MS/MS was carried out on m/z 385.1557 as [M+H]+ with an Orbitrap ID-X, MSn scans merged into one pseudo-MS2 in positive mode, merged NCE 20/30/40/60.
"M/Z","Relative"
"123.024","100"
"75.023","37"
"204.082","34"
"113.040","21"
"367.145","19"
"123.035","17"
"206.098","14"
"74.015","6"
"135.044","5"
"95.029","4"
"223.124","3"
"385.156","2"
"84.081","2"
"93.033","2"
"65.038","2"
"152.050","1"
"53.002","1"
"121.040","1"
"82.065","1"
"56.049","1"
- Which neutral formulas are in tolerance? C21H21FN2O4 (-0.3 ppm), C15H22FN6O3P (+2.4 ppm), C19H26FO5P (-4.6 ppm); 61 CHNOPSFCl formulas within 5 ppm
- Molecular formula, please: C21H21FN2O4
- Annotate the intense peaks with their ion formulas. 367.145 C21H20FN2O3+; 206.098 C12H13FNO+; 204.082 C12H11FNO+; 135.044 C8H7O2+; 123.024 C7H4FO+; 95.029 C6H4F+; 75.023 C6H3+; 74.015 C6H2+
- Deduced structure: C1(NC(=O)Cc2cccc(C(=O)O)c2)CCN(C(=O)c2ccccc2F)CC1
